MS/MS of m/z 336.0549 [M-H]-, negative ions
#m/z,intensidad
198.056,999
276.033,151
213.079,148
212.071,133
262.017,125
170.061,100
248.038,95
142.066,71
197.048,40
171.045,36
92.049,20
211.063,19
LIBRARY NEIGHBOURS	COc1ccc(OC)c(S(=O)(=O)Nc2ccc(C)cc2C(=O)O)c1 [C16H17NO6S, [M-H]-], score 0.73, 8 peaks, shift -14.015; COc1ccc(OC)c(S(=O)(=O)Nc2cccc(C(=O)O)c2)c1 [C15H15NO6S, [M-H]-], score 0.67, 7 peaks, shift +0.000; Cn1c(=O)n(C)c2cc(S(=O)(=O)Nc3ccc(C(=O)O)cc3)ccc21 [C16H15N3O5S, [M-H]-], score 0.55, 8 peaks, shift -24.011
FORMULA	C15H15NO6S
PRECURSOR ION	C15H14NO6S-
SMILES	COc1ccc(S(=O)(=O)Nc2ccccc2C(=O)O)cc1OC
NAME	2-(3,4-dimethoxybenzenesulfonamido)benzoic acid
INSTRUMENT	Bruker timsTOF Pro 2
COLLISION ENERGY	40 eV
CCS	170.6
